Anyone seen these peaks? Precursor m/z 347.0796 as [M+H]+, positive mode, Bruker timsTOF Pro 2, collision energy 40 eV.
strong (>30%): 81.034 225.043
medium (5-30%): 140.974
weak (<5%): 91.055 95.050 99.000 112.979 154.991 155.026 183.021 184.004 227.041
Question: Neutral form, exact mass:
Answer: 346.0720
Question: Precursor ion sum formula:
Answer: C17H16ClN2O4+
Question: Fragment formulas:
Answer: 225.043 C10H10ClN2O2+, 140.974 C6H2ClO2+, 81.034 C5H5O+
Question: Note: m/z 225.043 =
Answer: C10H10ClN2O2+
Question: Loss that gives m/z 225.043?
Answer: C7H6O2
Question: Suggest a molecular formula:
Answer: C17H15ClN2O4
Question: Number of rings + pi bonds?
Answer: 11
Question: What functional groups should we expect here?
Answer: benzene ring; furan; aryl chloride
Question: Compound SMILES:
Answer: Clc1cc(-c2noc(CCc3ccco3)n2)cc2c1OCCCO2
